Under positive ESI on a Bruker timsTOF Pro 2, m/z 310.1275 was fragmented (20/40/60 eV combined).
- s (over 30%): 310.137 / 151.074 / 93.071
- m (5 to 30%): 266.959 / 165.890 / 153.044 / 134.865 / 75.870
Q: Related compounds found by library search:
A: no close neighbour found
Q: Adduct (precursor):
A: [M+H]+
Q: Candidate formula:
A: C15H19NO6
Q: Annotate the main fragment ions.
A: 151.074 C9H11O2+, 93.071 C7H9+
Q: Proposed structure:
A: COc1cccc(OC)c1CC(=O)N1CCOC(C(=O)O)C1
